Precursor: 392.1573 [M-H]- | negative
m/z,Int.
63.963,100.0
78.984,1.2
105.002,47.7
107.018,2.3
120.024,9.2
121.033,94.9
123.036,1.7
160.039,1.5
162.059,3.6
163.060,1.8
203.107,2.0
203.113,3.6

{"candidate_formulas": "C17H31NO5S2 (+0.5 ppm), C13H19F4N9O (-0.7 ppm), C17H28FNO6S (+6.2 ppm), C15H26Cl2FN7 (+8.9 ppm); 100 CHNOPSFCl formulas within 10 ppm", "formula": "C17H31NO5S2", "groups": "amide, sulfone", "smiles": "CC(C)C(C(=O)N1CCC(C)S(=O)(=O)CC1)S(=O)(=O)C1CCCCC1", "instrument": "Bruker timsTOF Pro 2", "collision_energy": "60 eV", "ccs": "186.2"}
